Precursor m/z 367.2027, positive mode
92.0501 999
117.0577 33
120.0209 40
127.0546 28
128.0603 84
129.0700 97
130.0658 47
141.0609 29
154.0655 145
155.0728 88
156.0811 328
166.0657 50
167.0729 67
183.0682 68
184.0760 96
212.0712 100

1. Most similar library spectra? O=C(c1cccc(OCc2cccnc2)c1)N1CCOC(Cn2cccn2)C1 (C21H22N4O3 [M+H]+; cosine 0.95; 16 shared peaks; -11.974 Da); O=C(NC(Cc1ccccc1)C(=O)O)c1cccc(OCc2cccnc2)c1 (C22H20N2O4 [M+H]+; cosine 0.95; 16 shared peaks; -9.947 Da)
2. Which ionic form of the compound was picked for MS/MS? [M+H]+
3. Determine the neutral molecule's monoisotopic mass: 366.1943
4. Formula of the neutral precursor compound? C22H26N2O3
5. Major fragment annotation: 156.0811 C11H10N+; 154.0655 C11H8N+; 92.0501 C6H6N+
6. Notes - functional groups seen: amide, alcohol, benzene ring, pyridine, piperidine
7. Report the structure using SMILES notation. O=C(c1cccc(OCc2cccnc2)c1)N1CCC(O)C2CCCCC21
8. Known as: 1-{3-[(pyridin-3-yl)methoxy]benzoyl}-decahydroquinolin-4-ol
9. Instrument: Bruker timsTOF Pro 2
10. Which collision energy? 60 eV
